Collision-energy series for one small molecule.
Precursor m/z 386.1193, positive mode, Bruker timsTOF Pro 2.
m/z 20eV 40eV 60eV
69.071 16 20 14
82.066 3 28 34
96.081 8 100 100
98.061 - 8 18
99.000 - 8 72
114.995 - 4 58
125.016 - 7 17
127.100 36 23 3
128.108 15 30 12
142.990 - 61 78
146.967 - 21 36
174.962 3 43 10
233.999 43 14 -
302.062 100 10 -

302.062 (C13H17ClNO3S+) is most intense at low collision energy but is overtaken by 96.081 (C6H10N+) at high collision energy.
Adduct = [M+H]+
Fragments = 302.062 C13H17ClNO3S+, 233.999 C8H9ClNO3S+, 174.962 C6H4ClO2S+, 146.967 C5H4ClOS+, 128.108 C7H14NO+, 127.100 C7H13NO+, 125.016 C7H6Cl+, 99.000 C5H4Cl+
Formula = C18H24ClNO4S
Smiles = O=S(=O)(c1cc(Cl)ccc1OCCC1CC1)N1CCOCC2(CC2)C1
